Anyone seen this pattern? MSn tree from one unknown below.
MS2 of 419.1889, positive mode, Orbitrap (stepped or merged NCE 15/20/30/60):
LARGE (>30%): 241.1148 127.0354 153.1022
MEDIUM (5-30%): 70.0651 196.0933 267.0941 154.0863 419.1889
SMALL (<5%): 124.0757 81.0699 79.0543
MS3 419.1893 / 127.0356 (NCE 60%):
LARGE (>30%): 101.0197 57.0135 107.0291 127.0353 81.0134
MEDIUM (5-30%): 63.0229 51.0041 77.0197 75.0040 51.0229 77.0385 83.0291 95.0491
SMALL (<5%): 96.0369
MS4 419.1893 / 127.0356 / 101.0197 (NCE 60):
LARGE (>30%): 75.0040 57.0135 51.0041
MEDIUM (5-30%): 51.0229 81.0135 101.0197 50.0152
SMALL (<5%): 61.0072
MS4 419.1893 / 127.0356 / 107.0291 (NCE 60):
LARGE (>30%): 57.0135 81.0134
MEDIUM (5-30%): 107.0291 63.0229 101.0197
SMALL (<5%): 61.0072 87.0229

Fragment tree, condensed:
C21H25F2N4O3+, minus C14H20N4O3 gives C7H5F2+, minus C2H2 gives C5H3F2+
C21H25F2N4O3+, minus C14H20N4O3 gives C7H5F2+, minus FH gives C7H4F+
Q: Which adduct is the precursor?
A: [M+H]+
Q: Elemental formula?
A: C21H24F2N4O3
Q: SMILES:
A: O=C(NCc1noc2c1CCCC2)NC1CCCN(Cc2ccc(F)cc2F)C1=O
